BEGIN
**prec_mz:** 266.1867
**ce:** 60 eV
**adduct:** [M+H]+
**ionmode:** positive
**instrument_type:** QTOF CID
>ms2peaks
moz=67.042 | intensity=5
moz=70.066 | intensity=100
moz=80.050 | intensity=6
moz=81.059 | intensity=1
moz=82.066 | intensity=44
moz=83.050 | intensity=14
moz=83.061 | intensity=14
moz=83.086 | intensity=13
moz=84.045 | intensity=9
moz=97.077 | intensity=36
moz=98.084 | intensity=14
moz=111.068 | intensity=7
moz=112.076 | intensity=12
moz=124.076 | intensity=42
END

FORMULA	C14H23N3O2
SMILES	Cc1nc(CCNC(=O)NC2CCCCC2)c(C)o1
